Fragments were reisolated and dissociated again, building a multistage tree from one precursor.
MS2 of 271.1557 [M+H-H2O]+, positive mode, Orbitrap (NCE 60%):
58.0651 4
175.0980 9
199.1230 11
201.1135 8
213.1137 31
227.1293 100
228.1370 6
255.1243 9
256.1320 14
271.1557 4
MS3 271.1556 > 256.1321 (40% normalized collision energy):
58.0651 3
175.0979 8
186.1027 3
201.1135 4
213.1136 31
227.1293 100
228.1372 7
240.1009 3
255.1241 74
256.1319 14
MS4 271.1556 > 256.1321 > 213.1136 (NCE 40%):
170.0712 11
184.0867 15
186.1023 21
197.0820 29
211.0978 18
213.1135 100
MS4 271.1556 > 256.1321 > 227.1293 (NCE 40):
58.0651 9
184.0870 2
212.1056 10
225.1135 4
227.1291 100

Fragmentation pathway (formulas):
C15H19N4O+ -(CH3)-> C14H16N4O+ -(C2H3O)-> C12H13N4+
C15H19N4O+ -(CH3)-> C14H16N4O+ -(CHO)-> C13H15N4+
Q: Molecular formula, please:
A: C15H20N4O2
Q: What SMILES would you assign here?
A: CNCCN(C)C(=O)c1cn[nH]c1-c1ccc(OC)cc1
